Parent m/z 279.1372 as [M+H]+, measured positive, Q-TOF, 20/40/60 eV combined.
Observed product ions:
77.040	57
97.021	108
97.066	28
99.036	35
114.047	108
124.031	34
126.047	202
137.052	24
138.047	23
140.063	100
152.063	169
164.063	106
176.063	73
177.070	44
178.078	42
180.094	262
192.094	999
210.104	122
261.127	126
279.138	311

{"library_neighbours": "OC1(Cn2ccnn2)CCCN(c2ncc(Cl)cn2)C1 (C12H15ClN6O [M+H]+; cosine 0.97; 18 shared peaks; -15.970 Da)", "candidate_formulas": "C19H18O2 (-2.7 ppm), C12H15FN6O (+2.8 ppm), C12H23FN2S2 (+4.5 ppm), C16H19FO3 (-6.8 ppm), C11H19FN2O5 (+7.6 ppm); 22 CHNOPSFCl formulas within 10 ppm", "formula": "C12H15FN6O", "fragments": "261.127 C12H14FN6+, 210.104 C10H13FN3O+, 192.094 C10H11FN3+, 180.094 C9H11FN3+, 152.063 C7H7FN3+, 126.047 C5H5FN3+, 114.047 C4H5FN3+, 97.021 C4H2FN2+", "smiles": "OC1(Cn2ccnn2)CCCN(c2ncc(F)cn2)C1"}
